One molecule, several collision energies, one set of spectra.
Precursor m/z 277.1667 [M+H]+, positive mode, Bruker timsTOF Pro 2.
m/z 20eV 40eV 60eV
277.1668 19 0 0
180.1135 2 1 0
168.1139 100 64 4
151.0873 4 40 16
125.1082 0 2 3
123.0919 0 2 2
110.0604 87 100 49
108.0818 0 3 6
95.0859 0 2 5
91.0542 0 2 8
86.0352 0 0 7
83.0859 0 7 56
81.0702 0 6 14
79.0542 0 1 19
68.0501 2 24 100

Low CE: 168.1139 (C8H14N3O+) most intense. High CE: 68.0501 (C4H6N+) most intense.
{"fragments": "168.1139 C8H14N3O+, 151.0873 C8H11N2O+, 110.0604 C6H8NO+, 83.0859 C6H11+, 81.0702 C6H9+, 68.0501 C4H6N+", "formula": "C14H20N4O2", "smiles": "Cc1noc(C)c1CNc1nnc(C2CCCCC2)o1"}
